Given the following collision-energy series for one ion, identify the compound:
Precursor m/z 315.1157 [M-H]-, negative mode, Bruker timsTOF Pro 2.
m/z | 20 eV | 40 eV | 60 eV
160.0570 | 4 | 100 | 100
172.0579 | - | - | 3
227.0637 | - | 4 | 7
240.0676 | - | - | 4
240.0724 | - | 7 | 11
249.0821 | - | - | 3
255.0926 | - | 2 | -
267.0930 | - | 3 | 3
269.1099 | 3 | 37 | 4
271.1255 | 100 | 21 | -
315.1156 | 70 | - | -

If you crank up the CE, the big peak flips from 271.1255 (C16H16FN2O-) to 160.0570 (C10H7FN-).
{"fragments": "271.1255 C16H16FN2O-; 269.1099 C16H14FN2O-; 240.0724 C14H9FN2O-; 160.0570 C10H7FN-", "formula": "C17H17FN2O3", "smiles": "Cc1nc2cc(F)ccc2cc1C(=O)N1CCCCC1C(=O)O"}
